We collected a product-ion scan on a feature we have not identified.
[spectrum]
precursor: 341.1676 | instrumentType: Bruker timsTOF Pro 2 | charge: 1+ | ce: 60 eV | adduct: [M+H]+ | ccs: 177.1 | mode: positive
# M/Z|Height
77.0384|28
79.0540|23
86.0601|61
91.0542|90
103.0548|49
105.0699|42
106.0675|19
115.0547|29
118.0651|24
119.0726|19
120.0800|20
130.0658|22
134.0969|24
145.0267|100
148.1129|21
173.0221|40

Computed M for [M+H]+: 341.1676 - 1.0073 = 340.1603
Taking C17H22F2N2O3 from the 44 candidates at 10 ppm (+1.4 ppm error, RDBE 7).
Main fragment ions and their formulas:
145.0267 C9H5O2+, loss of C8H18F2N2O
105.0699 C8H9+, loss of C9H14F2N2O3
103.0548 C8H7+, loss of C9H16F2N2O3
91.0542 C7H7+, loss of C10H16F2N2O3; benzyl/tropylium
86.0601 C4H8NO+, loss of C13H15F2NO2
Taken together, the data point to CCN1C(=O)COC(C(=O)NCCC(C)(F)F)C1c1ccccc1 (C17H22F2N2O3).
